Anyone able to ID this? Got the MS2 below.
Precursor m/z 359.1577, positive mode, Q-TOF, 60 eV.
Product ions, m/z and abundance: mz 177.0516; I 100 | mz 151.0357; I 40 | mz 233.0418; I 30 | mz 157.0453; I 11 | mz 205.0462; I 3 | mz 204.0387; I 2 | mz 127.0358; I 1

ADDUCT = [M+H]+
PRECURSOR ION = C20H21F2N2O2+
FORMULA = C20H20F2N2O2
GROUPS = amide; secondary amine; benzene ring; pyrrolidine; aryl fluoride
SMILES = O=C(c1ccc(Oc2ccc(F)cc2F)cc1)N1C2CCNCC1CC2
